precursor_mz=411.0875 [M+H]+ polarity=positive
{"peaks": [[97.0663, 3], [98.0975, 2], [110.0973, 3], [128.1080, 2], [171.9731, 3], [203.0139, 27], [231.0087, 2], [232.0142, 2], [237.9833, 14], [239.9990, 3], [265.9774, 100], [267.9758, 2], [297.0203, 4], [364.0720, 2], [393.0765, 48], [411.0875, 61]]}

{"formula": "C19H20Cl2N2O4", "groups": "amide; alcohol; benzene ring; pyridine; aryl chloride", "name": "6-(2,3-dichlorophenoxy)-N-[(4-hydroxyoxan-4-yl)methyl]-N-methylpyridine-3-carboxamide", "smiles": "c1nc(Oc2cccc(Cl)c2Cl)ccc1C(=O)N(C)CC1(O)CCOCC1", "instrument": "Bruker timsTOF Pro 2", "collision_energy": "stepped 20/40/60 eV", "ccs": "274.3"}
